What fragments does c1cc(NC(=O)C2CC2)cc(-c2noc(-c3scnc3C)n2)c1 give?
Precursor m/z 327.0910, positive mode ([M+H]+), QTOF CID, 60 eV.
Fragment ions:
| m/z | rel. int. | ion |
|---|---|---|
| 69.0337 | 21 | C4H5O+ |
| 70.9951 | 756 |  |
| 98.0060 | 825 | C4H4NS+ |
| 100.0020 | 46 |  |
| 126.0013 | 999 |  |
Ion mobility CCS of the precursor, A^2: 183.7
